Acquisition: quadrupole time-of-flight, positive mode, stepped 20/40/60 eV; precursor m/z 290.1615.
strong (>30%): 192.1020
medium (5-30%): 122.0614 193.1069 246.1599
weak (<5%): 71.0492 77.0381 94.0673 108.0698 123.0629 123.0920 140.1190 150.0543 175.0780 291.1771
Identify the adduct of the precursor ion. [M+H]+. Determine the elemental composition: C14H19N5O2. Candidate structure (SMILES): n1c[nH]c(CNC(=O)c2cc(C)n(C3CCOC3)c2C)n1.
